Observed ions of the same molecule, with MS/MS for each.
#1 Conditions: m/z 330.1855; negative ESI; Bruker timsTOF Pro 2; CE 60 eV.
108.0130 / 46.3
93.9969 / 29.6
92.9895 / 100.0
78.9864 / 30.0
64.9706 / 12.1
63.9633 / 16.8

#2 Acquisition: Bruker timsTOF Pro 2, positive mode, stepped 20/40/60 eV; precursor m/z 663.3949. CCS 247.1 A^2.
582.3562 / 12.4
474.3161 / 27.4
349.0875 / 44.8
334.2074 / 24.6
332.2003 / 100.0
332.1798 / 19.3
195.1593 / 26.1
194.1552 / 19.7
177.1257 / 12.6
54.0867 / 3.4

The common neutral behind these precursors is 331.1928 from 330.1855 as [M-H]-, 331.1938 from 663.3949 as [2M+H]+.
- Molecular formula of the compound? C15H29N3O3S
- Interpreted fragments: from the [M-H]- precursor, 108.0130 C2H6NO2S-; 93.9969 CH4NO2S-; 92.9895 CH3NO2S-; 78.9864 CH3O2S-; 63.9633 O2S-
- Structure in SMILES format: CNS(=O)(=O)CCNC(=O)N1CCCC2(CCCCC2)CC1
